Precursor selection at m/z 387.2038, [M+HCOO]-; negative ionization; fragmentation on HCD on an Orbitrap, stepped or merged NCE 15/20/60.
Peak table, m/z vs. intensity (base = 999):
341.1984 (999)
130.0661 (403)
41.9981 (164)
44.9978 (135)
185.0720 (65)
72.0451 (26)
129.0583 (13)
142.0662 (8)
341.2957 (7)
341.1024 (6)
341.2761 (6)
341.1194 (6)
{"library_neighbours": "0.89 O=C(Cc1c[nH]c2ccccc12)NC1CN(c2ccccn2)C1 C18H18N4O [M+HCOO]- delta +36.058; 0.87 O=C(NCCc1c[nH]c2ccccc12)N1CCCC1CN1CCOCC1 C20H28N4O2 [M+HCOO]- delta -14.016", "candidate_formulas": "C19H26N4O2 (+0.1 ppm), C10H28FN8O2P (-0.3 ppm), C16H30ClF3N2 (+1.9 ppm), C14H27ClN8 (+2.6 ppm), C14H26F4N4O (+3.9 ppm); 18 CHNOPSFCl formulas within 5 ppm", "formula": "C19H26N4O2", "neutral_losses": "CH2O2 (formic acid from the adduct) to 341.1984", "smiles": "CC(=O)N(C)C1CCN(C(=O)NCCc2cccc3[nH]ccc23)CC1"}
